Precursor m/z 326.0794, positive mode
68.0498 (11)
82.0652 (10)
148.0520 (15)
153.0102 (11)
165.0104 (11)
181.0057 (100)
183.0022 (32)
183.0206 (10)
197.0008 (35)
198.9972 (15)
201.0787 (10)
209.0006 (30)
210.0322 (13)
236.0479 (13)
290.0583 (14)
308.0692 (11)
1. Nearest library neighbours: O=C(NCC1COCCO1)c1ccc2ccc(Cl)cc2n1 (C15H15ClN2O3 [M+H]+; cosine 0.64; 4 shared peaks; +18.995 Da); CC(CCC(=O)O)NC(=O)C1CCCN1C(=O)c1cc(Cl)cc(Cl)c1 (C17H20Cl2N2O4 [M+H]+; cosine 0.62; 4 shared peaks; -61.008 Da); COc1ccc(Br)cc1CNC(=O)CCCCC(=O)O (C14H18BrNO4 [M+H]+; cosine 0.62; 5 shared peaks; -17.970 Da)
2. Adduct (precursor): [M+H]+
3. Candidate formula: C15H16ClNO5
4. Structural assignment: O=c1cc(CN2CC(O)CC2CO)c2cc(Cl)c(O)cc2o1
5. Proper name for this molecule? 6-chloro-7-hydroxy-4-{[(2S,4S)-4-hydroxy-2-(hydroxymethyl)pyrrolidin-1-yl]methyl}-2H-chromen-2-one
6. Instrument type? Bruker timsTOF Pro 2
7. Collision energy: 40 eV
8. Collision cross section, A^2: 173.9
